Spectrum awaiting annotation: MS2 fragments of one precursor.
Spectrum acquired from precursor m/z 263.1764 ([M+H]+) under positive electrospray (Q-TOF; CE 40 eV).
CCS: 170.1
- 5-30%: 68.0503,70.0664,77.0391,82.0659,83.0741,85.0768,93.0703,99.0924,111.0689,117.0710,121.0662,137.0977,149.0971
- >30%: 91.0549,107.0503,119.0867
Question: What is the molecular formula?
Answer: C15H22N2O2
Question: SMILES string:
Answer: c1ccc(C(C)C)cc1OCC(=O)N1CCC(N)C1
